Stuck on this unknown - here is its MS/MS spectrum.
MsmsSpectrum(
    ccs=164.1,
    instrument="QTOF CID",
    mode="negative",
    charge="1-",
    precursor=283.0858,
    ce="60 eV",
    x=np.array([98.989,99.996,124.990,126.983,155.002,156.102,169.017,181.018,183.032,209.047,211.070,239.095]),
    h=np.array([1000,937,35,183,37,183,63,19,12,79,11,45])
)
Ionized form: [M-H]-
Assigned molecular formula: C13H17ClN2O3
Please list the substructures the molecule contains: carboxylic acid, amide, piperidine, aryl chloride
Structure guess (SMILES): O=C(O)CCC1CCCN(C(=O)c2cc(Cl)c[nH]2)C1
Structure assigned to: 3-[1-(4-chloro-1H-pyrrole-2-carbonyl)piperidin-3-yl]propanoic acid
